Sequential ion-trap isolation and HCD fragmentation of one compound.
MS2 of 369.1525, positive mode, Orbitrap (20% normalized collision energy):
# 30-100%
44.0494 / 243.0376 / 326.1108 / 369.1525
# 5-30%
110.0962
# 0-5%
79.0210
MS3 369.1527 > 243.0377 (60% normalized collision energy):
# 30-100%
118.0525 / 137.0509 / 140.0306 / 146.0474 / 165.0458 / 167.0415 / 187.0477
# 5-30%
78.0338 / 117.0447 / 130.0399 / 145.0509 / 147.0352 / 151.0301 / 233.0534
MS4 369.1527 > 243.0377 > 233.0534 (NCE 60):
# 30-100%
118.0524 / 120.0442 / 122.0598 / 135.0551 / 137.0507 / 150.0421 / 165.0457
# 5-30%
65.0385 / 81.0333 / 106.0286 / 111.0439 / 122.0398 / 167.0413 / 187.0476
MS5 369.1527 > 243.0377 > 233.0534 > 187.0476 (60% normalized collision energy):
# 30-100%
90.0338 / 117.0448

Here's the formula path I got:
C17H20F3N4O2+ -(C7H14N2)-> C10H6F3N2O2+
Adduct	[M+H]+
Formula	C17H19F3N4O2
Smiles	CN1CC=C(CNC(=O)c2ccc3c(c2)[nH]c(=O)n3CC(F)(F)F)CC1
